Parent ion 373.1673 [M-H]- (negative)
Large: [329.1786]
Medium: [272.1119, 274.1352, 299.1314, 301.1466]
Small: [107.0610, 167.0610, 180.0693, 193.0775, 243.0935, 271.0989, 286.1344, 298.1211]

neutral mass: 374.1743
formula: C22H22N4O2
precursor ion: C22H21N4O2-
fragments: 329.1786 C21H21N4-; 301.1466 C19H17N4-; 299.1314 C19H15N4-; 274.1352 C18H16N3-; 180.0693 C12H8N2-
smiles: CCN1CC(=Cc2cc3n(n2)CCC3)c2nc3ccccc3c(C(=O)O)c2C1
instrument: Bruker timsTOF Pro 2
collision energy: 40 eV
ccs: 206.2
